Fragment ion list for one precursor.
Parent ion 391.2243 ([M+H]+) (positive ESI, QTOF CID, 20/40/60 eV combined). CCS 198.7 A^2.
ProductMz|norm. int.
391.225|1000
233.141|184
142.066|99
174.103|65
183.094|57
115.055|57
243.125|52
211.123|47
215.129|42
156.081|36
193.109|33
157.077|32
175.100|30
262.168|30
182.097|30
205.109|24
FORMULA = C22H26N6O
SMILES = CNC(=O)c1nc(C)c(C)c(N2CCC(NCc3nccc4ccccc34)C2)n1
NAME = 4-[(3R)-3-{[(isoquinolin-1-yl)methyl]amino}pyrrolidin-1-yl]-N,5,6-trimethylpyrimidine-2-carboxamide
